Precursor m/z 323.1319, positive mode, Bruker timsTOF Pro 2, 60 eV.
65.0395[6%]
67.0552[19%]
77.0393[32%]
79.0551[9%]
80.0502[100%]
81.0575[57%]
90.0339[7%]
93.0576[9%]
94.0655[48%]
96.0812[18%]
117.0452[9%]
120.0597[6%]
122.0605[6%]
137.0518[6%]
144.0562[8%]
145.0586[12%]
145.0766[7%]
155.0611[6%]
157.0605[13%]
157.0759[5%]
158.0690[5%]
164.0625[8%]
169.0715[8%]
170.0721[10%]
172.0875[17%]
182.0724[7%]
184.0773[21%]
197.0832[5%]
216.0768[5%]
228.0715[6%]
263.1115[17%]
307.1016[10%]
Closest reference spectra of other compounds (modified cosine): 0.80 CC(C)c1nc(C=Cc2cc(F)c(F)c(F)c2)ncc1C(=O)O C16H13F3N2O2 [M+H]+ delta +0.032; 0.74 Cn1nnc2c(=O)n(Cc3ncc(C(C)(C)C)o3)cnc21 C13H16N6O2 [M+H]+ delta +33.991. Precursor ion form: [M+H]+. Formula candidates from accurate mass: C7H18ClF3N8O (+0.6 ppm), C15H16F2N4O2 (+1.5 ppm), C9H21ClF2N4O4 (+8.3 ppm), C17H19FO5 (+9.2 ppm); 53 CHNOPSFCl formulas within 10 ppm. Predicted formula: C15H16F2N4O2. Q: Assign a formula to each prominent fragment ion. 307.1016 C14H13F2N4O2+; 263.1115 C13H13F2N4+; 157.0759 C10H9N2+; 145.0766 C9H9N2+; 117.0452 C7H5N2+; 90.0339 C6H4N+. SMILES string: CC(C)c1nc(C=Cc2cnn(CC(F)F)c2)ncc1C(=O)O.
